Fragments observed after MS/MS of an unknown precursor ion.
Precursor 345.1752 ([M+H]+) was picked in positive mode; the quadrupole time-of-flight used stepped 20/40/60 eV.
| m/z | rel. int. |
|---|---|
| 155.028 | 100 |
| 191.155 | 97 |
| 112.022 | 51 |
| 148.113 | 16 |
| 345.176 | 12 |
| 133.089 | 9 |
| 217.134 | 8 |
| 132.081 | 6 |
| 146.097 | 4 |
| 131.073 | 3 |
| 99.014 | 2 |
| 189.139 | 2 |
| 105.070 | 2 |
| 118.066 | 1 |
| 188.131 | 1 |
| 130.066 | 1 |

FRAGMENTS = 191.155 C12H19N2+, 155.028 C6H7N2OS+, 148.113 C10H14N+, 133.089 C9H11N+, 112.022 C5H6NS+
FORMULA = C18H24N4OS
RDBE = 9
GROUPS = aniline nitrogen; urea; benzene ring; piperazine; thiazole
NAME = 4-(2,3-dimethylphenyl)-N-[2-(1,3-thiazol-2-yl)ethyl]piperazine-1-carboxamide
SMILES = C1CN(c2cccc(C)c2C)CCN1C(=O)NCCc1nccs1
